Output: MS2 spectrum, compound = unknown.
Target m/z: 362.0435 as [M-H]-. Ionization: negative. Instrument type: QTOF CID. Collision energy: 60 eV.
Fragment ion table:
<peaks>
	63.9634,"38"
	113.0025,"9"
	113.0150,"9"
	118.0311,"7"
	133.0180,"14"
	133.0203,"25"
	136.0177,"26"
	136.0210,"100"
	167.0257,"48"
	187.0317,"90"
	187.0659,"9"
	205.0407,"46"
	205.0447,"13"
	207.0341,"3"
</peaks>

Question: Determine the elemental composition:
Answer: C13H12F3N3O4S
Question: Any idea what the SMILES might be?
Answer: C1(c2nc(-c3cc(OC(F)F)ccc3F)no2)CCN(C)S1(=O)=O
